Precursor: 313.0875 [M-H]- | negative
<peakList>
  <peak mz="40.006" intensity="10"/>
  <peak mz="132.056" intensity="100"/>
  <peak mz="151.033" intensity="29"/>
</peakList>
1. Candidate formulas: C14H14N6OS (-0.6 ppm), C14H20ClN2O2P (-1.0 ppm), C10H17ClF2N4O3 (-3.0 ppm); 30 CHNOPSFCl formulas within 5 ppm
2. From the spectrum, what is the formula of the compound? C14H14N6OS
3. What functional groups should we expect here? amide, pyridine, thiophene
4. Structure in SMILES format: Cc1sc(-n2cnnn2)c(C(=O)NCc2ccccn2)c1C
5. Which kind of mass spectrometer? Orbitrap ID-X
6. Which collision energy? NCE 60
